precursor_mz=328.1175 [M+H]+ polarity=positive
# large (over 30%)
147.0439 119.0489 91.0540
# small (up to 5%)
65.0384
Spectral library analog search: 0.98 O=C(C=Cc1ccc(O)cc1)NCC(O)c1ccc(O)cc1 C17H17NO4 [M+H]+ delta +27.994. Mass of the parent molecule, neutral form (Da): 327.1107. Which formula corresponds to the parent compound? C18H17NO5. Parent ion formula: C18H18NO5+. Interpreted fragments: 147.0439 C9H7O2+; 119.0489 C8H7O+; 91.0540 C7H7+. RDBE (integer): 11. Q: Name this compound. (2S)-3-(4-hydroxyphenyl)-2-[3-(4-hydroxyphenyl)prop-2-enamido]propanoic acid. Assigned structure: O=C(C=Cc1ccc(O)cc1)NC(Cc1ccc(O)cc1)C(=O)O. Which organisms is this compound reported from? Theobroma cacao, Allium atroviolaceum. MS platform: Orbitrap ID-X. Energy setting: NCE 60.
